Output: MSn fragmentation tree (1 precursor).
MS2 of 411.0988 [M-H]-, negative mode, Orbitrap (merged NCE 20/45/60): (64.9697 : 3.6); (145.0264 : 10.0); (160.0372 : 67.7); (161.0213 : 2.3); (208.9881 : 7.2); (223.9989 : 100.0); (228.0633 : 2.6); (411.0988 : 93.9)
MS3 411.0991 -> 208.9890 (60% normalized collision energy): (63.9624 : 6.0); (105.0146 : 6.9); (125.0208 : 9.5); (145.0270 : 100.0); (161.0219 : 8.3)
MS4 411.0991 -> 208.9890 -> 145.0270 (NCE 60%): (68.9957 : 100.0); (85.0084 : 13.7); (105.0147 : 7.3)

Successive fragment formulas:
C19H18F3N2O3S- -(C12H14N2O)-> C7H4F3O2S- -(O2S)-> C7H4F3-
Formula: C19H19F3N2O3S
Smiles: Cc1ccc(N2CC(CNS(=O)(=O)c3cccc(C(F)(F)F)c3)CC2=O)cc1
